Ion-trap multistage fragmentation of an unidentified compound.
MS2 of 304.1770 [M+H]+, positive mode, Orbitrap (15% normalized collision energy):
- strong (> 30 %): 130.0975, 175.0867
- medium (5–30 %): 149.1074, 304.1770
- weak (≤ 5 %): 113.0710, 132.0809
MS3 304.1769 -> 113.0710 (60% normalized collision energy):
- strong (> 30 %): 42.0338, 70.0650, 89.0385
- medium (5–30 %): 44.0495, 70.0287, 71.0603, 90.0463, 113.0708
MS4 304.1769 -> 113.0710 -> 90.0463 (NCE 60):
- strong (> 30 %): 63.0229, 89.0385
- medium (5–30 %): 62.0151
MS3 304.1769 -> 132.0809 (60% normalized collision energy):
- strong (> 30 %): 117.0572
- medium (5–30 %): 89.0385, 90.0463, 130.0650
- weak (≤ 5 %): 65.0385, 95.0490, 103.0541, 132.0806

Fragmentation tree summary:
C15H22N5O2+ -(C10H13N3O)-> C5H9N2O+
C15H22N5O2+ -(C6H12N4O2)-> C9H10N+
FORMULA: C15H21N5O2
SMILES: O=C(NCCN1CCNC1=O)NC1CCCc2cccnc21
